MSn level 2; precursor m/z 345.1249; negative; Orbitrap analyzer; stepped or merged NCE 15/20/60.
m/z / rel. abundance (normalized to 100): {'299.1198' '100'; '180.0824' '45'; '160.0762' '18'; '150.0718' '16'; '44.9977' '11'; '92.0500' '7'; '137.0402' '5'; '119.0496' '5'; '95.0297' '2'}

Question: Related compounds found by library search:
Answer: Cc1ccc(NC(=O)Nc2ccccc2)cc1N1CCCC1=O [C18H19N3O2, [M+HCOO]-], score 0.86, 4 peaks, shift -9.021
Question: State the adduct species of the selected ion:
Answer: [M+HCOO]-
Question: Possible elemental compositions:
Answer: C14H21ClF4 (-0.3 ppm), C17H17FN2O2 (-2.4 ppm), C10H14F2N8O (+2.8 ppm); 20 CHNOPSFCl formulas within 5 ppm
Question: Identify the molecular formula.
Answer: C17H17FN2O2
Question: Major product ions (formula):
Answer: 299.1198 C17H16FN2O2-, 160.0762 C10H10NO-, 150.0718 C9H9FN-, 119.0496 C8H7O-, 92.0500 C6H6N-
Question: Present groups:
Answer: urea; benzene ring; morpholine; aryl fluoride
Question: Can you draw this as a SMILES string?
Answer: O=C(Nc1ccccc1)N1CCOC(c2ccc(F)cc2)C1
